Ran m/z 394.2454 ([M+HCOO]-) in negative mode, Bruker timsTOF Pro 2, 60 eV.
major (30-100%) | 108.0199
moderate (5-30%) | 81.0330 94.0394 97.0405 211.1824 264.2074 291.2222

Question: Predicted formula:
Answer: C18H31N5O2
Question: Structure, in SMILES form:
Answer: CNC(=O)Cn1cc(NC(=O)CNC2CCCCC2C(C)(C)C)cn1
